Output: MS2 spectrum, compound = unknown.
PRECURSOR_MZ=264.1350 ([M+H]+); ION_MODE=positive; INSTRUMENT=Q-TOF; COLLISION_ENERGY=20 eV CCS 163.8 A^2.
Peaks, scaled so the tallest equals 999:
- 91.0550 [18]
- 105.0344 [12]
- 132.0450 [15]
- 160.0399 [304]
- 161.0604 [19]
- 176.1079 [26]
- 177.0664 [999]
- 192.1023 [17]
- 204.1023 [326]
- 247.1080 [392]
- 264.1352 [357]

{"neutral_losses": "H3N (ammonia) to 247.1080; C4H9NO (morpholine) to 177.0664", "formula": "C13H17N3O3", "smiles": "NC(=O)NCc1ccc(C(=O)N2CCOCC2)cc1", "name": "{[4-(morpholine-4-carbonyl)phenyl]methyl}urea"}
